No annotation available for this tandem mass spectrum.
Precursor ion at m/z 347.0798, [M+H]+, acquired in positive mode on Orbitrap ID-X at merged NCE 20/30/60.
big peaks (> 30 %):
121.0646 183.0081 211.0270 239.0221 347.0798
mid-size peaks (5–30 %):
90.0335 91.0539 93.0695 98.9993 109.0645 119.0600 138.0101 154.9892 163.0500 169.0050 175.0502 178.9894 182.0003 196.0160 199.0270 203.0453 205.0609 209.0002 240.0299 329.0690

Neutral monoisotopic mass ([M+H]+): 347.0798 - 1.0073 = 346.0725 Da
Taking C17H15ClN2O4 from the 52 candidates at 5 ppm (+1.4 ppm error, RDBE 11).
Key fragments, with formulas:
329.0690 C17H14ClN2O3+, loss of water (H2O)
239.0221 C10H8ClN2O3+, loss of C7H8O
211.0270 C9H8ClN2O2+, loss of C8H8O2
199.0270 C8H8ClN2O2+, loss of C9H8O2
182.0003 C8H5ClNO2+, loss of C9H11NO2
163.0500 C8H7N2O2+, loss of C9H9ClO2
121.0646 C8H9O+, loss of C9H7ClN2O3
93.0695 C7H9+, loss of C10H7ClN2O4
91.0539 C7H7+, loss of C10H9ClN2O4; benzyl/tropylium
Structure: Cc1ccc(OCC(=O)NN=Cc2cc3c(cc2Cl)OCO3)cc1 (C17H15ClN2O4).
Because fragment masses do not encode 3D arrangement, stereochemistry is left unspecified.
